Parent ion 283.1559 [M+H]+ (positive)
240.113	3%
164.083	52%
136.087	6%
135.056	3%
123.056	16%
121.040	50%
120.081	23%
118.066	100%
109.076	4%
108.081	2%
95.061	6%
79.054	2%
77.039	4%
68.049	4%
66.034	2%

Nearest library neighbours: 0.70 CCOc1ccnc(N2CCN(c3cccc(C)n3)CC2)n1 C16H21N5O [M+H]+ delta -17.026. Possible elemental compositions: C8H20ClFN8 (+1.0 ppm), C16H18N4O (+2.0 ppm), C11H18F4N4 (+6.6 ppm); 19 CHNOPSFCl formulas within 10 ppm. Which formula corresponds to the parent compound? C16H18N4O. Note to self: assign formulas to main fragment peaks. 164.083 C8H10N3O+, 123.056 C6H7N2O+, 121.040 C6H5N2O+, 120.081 C8H10N+, 118.066 C8H8N+. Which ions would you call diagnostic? 77.039 = phenyl. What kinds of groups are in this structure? amide; tertiary amine; benzene ring; pyrazole. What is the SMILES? CN1CCc2[nH]nc(C(=O)N3Cc4ccccc4C3)c2C1. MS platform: Bruker timsTOF Pro 2. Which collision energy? 40 eV. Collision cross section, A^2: 174.0.
